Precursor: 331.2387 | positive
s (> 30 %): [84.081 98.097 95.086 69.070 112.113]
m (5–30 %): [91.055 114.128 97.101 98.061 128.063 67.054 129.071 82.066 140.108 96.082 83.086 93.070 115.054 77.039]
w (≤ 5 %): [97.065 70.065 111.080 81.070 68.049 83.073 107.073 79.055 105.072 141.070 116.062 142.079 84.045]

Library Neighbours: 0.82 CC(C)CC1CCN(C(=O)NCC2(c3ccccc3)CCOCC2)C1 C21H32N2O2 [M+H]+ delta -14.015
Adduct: [M+H]+
Formula: C20H30N2O2
Precursor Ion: C20H31N2O2+
Rdbe: 7
Groups: urea, benzene ring
Smiles: CC1CCCN(C(=O)NCC2(c3ccccc3)CCOCC2)CC1
Instrument: Bruker timsTOF Pro 2
Collision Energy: 60 eV
Ccs: 180.8
